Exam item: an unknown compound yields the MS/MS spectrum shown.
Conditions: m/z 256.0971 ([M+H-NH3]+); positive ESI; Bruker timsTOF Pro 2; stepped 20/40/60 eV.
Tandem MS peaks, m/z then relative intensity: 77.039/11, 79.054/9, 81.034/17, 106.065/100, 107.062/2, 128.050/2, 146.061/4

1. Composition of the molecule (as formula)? C15H16N2O3
2. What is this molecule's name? N-[carbamoyl(phenyl)methyl]-3-(furan-2-yl)propanamide
3. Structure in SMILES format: NC(=O)C(NC(=O)CCc1ccco1)c1ccccc1
